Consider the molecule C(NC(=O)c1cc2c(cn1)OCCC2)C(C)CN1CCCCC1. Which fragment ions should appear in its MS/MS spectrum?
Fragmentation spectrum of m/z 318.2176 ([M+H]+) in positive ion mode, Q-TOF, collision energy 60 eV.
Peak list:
{77.0389, 3.0} | {79.0545, 4.8} "C6H7+" | {98.0970, 3.2} "C6H12N+" | {133.0401, 3.9} "C7H5N2O+" | {134.0605, 100.0} "C8H8NO+" | {152.0711, 3.4} | {161.0715, 18.7} "C9H9N2O+" | {162.0556, 15.4} "C9H8NO2+"
CCS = 179.8
